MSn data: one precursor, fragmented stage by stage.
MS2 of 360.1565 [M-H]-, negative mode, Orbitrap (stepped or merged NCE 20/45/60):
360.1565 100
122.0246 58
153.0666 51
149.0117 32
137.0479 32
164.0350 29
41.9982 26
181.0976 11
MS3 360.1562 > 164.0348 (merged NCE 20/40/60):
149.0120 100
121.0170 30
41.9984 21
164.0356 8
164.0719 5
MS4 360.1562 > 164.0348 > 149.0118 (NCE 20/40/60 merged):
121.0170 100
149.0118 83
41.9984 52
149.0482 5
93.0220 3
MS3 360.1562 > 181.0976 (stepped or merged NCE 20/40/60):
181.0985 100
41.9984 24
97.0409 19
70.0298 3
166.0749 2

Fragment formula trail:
C18H22N3O5- -(C10H16N2O2)-> C8H6NO3- -(CH3)-> C7H3NO3-
C18H22N3O5- -(C9H9NO3)-> C9H13N2O2-
Formula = C18H23N3O5
Smiles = COc1ccc(NC(=O)C(C)N2C(=O)NC3(CCCC3)C2=O)cc1OC
